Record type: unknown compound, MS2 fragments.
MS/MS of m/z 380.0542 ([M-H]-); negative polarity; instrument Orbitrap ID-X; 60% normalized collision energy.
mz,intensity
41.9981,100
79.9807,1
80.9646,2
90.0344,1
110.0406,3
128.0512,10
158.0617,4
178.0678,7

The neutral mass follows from [M-H]- as 380.0542 + 1.0073 = 381.0615 Da.
Of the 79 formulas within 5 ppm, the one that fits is C15H18ClF2NO4S (+0.4 ppm, RDBE 6).
Main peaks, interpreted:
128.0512 C6H7FNO-, loss of C9H10ClFO3S
110.0406 C6H5FN-, loss of C9H12ClFO4S
41.9981 CNO-, loss of C14H17ClF2O3S; cyanate
We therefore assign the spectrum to C(CS(=O)(=O)NC(=O)C(F)(F)C1CCOCC1)c1cccc(Cl)c1, a compound of formula C15H18ClF2NO4S.
Alternative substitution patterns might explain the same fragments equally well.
